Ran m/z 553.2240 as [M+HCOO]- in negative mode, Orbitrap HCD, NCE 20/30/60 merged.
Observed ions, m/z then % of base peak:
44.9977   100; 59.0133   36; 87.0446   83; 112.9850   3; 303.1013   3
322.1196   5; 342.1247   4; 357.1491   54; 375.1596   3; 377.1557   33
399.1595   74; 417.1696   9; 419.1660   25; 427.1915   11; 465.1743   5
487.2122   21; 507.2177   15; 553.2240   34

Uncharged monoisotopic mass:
508.2273
What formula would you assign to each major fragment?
507.2177 C27H33F2O7-; 487.2122 C27H32FO7-; 465.1743 C24H27F2O7-; 87.0446 C4H7O2-; 59.0133 C2H3O2-; 44.9977 CHO2-
Diagnostic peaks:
59.0133 = acetate or sugar cross-ring ion
State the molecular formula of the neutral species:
C27H34F2O7
What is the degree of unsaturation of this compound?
10
Identify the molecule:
difluprednate
Resolved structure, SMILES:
CCCC(=O)OC1(C(=O)COC(C)=O)CCC2C3CC(F)C4=CC(=O)C=CC4(C)C3(F)C(O)CC21C
